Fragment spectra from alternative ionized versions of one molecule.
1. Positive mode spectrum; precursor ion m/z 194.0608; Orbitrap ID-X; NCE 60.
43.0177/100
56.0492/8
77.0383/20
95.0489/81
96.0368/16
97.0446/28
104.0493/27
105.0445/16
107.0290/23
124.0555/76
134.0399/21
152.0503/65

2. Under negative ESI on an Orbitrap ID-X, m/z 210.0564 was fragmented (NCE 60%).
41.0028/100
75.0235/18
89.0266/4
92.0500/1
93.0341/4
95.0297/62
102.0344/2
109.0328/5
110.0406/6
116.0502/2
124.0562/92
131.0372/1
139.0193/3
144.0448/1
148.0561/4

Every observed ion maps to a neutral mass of 211.0641 from 194.0608 as [M+H-H2O]+, 211.0637 from 210.0564 as [M-H]-.
1. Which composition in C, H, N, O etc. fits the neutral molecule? C10H10FNO3
2. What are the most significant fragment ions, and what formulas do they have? from the [M-H]- precursor, 124.0562 C7H7FN-; 110.0406 C6H5FN-; 95.0297 C6H4F-; 75.0235 C6H3-; 41.0028 C2HO-
3. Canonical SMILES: CC(=O)N(C)c1c(F)cccc1C(=O)O
